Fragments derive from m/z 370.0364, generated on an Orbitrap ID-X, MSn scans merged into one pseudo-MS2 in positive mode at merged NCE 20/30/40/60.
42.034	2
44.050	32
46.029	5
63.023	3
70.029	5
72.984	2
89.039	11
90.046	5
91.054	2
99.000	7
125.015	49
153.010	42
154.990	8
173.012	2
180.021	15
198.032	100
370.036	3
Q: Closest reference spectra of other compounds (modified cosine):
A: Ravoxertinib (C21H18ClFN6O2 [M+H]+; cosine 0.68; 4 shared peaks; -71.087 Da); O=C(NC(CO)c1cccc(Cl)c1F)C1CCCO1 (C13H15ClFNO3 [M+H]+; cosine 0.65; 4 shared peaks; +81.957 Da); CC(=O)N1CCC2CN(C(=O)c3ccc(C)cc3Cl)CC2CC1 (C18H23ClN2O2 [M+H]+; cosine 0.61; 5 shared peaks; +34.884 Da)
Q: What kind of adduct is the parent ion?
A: [M+H]+
Q: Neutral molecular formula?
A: C15H13Cl2N3O4
Q: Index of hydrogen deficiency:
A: 10
Q: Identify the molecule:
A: 2-(2-aminoethoxy)-5-chloro-N-(2-chloro-4-nitrophenyl)benzamide
Q: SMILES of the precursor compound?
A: NCCOc1ccc(Cl)cc1C(=O)Nc1ccc([N+](=O)[O-])cc1Cl
